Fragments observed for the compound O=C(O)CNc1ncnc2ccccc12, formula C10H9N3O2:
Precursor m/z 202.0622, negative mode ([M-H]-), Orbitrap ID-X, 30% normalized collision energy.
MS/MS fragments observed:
131.061:251[C8H7N2-] 142.041:55[C8H4N3-] 147.056:54 158.072:999[C9H8N3-]
